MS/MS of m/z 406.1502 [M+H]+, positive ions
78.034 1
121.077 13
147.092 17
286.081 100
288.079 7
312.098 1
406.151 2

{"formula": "C22H20FN5S", "precursor_ion": "C22H21FN5S+", "fragments": "286.081 C15H13FN3S+; 147.092 C9H11N2+; 121.077 C7H9N2+", "rdbe": "15", "smiles": "Cc1sc2ncnc(N3CCN(c4ccccn4)CC3)c2c1-c1ccc(F)cc1", "instrument": "Bruker timsTOF Pro 2", "collision_energy": "40 eV", "ccs": "193.7"}
